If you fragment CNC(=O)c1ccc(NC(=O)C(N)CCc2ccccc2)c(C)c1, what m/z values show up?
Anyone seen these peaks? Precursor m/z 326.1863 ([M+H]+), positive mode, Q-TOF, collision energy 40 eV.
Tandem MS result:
Large [above 30% of base peak]: 91.0551 [C7H7+], 108.0825 [C7H10N+], 134.0606 [C8H8NO+]
Medium [5-30%]: 115.0534 [C9H7+], 117.0687 [C9H9+], 134.0965 [C9H12N+], 165.1024 [C9H13N2O+], 250.1240 [C17H16NO+]
